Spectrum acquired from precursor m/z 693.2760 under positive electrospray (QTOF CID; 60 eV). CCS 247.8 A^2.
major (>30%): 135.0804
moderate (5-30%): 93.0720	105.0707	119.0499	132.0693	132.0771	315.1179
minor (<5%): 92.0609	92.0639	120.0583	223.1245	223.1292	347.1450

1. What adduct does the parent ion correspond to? [2M+H]+
2. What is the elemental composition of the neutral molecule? C18H22N2O3S
3. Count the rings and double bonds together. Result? 9
4. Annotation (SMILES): COCc1ccc(CNc2cccc(N3CCCS3(=O)=O)c2)cc1
